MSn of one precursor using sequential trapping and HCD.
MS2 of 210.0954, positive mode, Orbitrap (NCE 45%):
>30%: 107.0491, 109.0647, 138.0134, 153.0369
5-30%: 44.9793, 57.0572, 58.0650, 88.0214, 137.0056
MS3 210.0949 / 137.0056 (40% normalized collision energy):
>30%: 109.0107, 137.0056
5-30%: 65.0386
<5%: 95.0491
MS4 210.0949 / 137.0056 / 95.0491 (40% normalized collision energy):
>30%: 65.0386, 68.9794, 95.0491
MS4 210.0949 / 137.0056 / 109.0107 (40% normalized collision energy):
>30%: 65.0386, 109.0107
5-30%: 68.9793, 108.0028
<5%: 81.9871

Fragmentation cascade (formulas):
C11H16NOS+, minus C4H11N gives C7H5OS+, minus CO gives C6H5S+
adduct	[M+H]+
formula	C11H15NOS
class	Benzothiazepines
smiles	S1CCN(C)Cc2cc(OC)ccc21
